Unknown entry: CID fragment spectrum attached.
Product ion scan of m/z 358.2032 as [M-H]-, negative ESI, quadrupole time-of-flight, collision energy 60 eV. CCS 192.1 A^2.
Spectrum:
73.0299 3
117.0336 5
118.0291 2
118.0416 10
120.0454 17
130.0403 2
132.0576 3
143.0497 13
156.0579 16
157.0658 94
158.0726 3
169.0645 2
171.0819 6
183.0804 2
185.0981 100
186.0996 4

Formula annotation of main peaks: 185.0981 C13H13O-; 171.0819 C12H11O-; 157.0658 C11H9O-; 156.0579 C11H8O-; 143.0497 C10H7O-; 120.0454 C7H6NO-; 118.0416 C8H6O-; 117.0336 C8H5O-
Based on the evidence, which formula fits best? C21H29NO4
SMILES: COc1ccc(C2(C(=O)NCC3(O)CCOC3C)CC3(CCC3)C2)cc1
